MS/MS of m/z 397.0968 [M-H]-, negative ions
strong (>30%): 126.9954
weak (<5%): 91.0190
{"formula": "C21H19ClN2O4", "fragments": "126.9954 C6H4ClO-; 91.0190 C6H3O-", "smiles": "CN1CCC(NC(=O)c2oc3ccccc3c2COc2ccccc2Cl)C1=O", "instrument": "Bruker timsTOF Pro 2", "collision_energy": "60 eV", "ccs": "195.0"}
